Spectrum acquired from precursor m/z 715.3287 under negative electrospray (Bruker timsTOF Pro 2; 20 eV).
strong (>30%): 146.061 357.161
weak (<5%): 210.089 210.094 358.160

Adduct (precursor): [2M-H]-. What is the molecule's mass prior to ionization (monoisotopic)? 358.1681. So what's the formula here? C23H22N2O2. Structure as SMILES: Cc1cccc(-c2cccc(C(=O)NC3CCCc4[nH]c(=O)ccc43)c2)c1.
